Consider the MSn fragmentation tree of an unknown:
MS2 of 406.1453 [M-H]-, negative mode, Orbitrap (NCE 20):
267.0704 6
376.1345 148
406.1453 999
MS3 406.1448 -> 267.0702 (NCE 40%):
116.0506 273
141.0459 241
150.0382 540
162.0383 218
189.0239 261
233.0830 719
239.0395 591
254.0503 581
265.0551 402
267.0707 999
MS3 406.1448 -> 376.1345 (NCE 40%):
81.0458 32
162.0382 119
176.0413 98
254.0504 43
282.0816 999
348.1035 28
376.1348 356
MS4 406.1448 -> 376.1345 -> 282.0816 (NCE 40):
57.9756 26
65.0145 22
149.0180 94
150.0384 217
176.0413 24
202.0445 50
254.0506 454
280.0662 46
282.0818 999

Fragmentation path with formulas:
C20H20N7OS- -(C6H9N3O)-> C14H11N4S-
C20H20N7OS- -(CH2O)-> C19H18N7S- -(C5H6N2)-> C14H12N5S-
1. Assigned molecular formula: C20H21N7OS
2. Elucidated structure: n1ccnc(-c2nc(NC(CO)c3cnn(C)c3)c3c4c(sc3n2)CCCC4)c1
